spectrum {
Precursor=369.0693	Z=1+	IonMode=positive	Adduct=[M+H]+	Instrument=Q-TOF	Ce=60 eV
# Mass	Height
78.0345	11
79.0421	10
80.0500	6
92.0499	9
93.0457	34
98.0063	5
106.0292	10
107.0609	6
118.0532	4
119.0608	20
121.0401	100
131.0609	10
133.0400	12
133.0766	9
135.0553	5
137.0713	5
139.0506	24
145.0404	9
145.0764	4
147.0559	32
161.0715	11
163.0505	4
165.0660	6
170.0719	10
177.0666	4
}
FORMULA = C14H16N4O4S2
GROUPS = carboxylic acid, sulfonamide, pyridine, piperazine, thiazole
SMILES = Cc1nc(S(=O)(=O)N2CCN(c3ncccc3C(=O)O)CC2)cs1
